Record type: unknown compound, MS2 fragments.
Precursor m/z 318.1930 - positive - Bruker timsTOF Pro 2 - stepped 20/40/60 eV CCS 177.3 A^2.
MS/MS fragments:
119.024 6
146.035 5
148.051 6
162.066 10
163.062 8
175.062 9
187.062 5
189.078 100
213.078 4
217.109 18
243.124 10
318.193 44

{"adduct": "[M+H]+", "neutral_mass": "317.1852", "precursor_ion": "C16H24N5O2+", "formula": "C16H23N5O2", "smiles": "C1(CC)CN(c2nccc3c(=O)[nH]cnc23)CCN1CCOC", "name": "8-[3-ethyl-4-(2-methoxyethyl)piperazin-1-yl]-3H,4H-pyrido[3,4-d]pyrimidin-4-one"}
